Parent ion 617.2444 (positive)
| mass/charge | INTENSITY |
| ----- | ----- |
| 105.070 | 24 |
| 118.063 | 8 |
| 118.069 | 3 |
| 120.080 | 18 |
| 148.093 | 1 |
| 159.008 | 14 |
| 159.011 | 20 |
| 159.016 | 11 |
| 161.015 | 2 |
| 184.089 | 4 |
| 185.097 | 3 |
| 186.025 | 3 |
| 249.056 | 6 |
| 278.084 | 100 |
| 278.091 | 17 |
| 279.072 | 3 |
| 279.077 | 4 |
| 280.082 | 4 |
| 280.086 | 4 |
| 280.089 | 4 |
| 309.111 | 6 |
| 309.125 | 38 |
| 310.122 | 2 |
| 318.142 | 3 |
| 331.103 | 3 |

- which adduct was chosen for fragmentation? [2M+H]+
- Neutral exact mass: 308.1195
- Assigned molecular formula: C15H20N2O3S
- Identify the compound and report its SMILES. CNCc1ccc(CNS(=O)(=O)c2cc(C)oc2C)cc1
- MS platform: Bruker timsTOF Pro 2
- Energy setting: 40 eV
- CCS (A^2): 242.5
